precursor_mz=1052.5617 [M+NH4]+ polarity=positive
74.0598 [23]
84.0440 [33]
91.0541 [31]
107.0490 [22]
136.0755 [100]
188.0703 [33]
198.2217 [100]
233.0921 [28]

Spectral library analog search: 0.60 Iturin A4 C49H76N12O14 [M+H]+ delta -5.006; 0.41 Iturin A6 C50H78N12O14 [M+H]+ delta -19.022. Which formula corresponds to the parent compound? C47H74N10O16. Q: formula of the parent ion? C47H78N11O16+. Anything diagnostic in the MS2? 136.0755 = tyrosine immonium, 107.0490 = hydroxybenzyl, 91.0541 = benzyl/tropylium. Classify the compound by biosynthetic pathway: Amino acids and Peptides / Oligopeptides. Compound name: Bacillomycin Lc 2. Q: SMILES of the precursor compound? CC(C)CCCCCCCCCC1CC(=O)NC(CC(N)=O)C(=O)NC(Cc2ccc(O)cc2)C(=O)NC(CC(N)=O)C(=O)NC(CO)C(=O)NC(CCC(=O)O)C(=O)NC(CO)C(=O)NC(C(C)O)C(=O)N1. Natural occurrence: Bacillus subtilis. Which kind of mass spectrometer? Orbitrap ID-X. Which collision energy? merged NCE 15/20/60.
